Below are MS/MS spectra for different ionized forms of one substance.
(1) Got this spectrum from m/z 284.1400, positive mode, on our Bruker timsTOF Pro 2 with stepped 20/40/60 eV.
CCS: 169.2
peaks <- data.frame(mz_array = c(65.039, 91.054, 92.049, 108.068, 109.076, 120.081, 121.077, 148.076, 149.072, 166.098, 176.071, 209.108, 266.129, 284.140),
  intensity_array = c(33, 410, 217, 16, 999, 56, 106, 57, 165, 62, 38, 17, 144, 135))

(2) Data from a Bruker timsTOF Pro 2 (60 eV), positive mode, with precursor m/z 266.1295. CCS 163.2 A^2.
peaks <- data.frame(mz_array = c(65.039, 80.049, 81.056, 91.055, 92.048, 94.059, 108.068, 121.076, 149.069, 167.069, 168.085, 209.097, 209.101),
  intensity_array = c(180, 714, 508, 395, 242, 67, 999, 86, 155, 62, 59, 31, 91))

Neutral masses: 283.1327 from 284.1400 as [M+H]+, 283.1328 from 266.1295 as [M+H-H2O]+.
What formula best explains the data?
C16H17N3O2
For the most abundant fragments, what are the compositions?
from the [M+H-H2O]+ precursor, 149.069 C8H9N2O+, 108.068 C6H8N2+, 92.048 C6H6N+, 91.055 C7H7+, 80.049 C5H6N+
Please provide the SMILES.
Cc1ccnc(NC(=O)CNC(=O)Cc2ccccc2)c1
